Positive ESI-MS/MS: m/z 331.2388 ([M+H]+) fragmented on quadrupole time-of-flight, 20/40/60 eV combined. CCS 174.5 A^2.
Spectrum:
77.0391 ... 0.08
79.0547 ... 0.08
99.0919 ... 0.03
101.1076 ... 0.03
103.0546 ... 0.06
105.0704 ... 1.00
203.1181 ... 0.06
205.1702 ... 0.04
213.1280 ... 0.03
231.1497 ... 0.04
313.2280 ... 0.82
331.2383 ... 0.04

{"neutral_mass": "330.2307", "precursor_ion": "C20H31N2O2+", "neutral_losses": "H2O (water) to 313.2280", "diagnostic_ions": "77.0391 = phenyl", "formula": "C20H30N2O2", "rdbe": "7", "smiles": "Cc1ccccc1CN1CCCN(C(=O)CC(C)(O)C2CC2)CC1", "name": "3-cyclopropyl-3-hydroxy-1-{4-[(2-methylphenyl)methyl]-1,4-diazepan-1-yl}butan-1-one"}
